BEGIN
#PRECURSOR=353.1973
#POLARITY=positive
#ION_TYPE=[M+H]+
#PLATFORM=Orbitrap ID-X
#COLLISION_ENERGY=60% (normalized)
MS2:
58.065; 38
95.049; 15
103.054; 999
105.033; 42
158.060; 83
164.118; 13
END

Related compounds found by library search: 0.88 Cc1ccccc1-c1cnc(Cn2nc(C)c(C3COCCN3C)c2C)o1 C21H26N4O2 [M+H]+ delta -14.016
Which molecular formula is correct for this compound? C20H24N4O2
Which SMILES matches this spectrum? Cc1nn(Cc2ncc(-c3ccccc3)o2)c(C)c1C1COCCN1C
